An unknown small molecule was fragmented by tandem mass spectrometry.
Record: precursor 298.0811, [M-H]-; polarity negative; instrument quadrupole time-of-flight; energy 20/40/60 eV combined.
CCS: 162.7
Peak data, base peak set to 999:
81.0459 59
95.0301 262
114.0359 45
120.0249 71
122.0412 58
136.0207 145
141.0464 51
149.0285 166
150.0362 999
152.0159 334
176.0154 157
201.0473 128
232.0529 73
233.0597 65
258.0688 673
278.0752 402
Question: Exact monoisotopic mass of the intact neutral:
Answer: 299.0882
Question: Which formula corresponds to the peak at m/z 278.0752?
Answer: C13H10F2N3O2-
Question: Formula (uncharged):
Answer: C13H12F3N3O2
Question: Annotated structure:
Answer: N(C(=O)c1cnn(C)c1)c1ccc(F)cc1OCC(F)F
